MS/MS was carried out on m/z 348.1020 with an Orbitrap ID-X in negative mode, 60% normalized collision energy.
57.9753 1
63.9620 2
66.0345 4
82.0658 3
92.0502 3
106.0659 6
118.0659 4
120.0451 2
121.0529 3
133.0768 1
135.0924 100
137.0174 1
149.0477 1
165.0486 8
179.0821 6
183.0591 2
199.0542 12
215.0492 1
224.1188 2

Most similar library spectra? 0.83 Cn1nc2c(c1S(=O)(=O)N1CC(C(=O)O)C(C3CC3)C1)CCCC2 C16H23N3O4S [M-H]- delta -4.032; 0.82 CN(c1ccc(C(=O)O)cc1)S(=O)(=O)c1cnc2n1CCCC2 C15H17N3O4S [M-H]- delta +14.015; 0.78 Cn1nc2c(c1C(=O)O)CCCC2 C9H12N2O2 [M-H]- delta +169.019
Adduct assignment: [M-H]-
Neutral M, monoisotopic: 349.1096
Formulas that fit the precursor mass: C16H19N3O4S (-1.0 ppm), C24H15NO2 (-2.9 ppm), C13H20FN3O5S (-4.3 ppm); 43 CHNOPSFCl formulas within 5 ppm
Chemical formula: C16H19N3O4S
Name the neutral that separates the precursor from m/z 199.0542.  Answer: C8H7NO2
Propose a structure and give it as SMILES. CN(c1ccc(C(=O)O)cc1)S(=O)(=O)c1c2c(nn1C)CCCC2
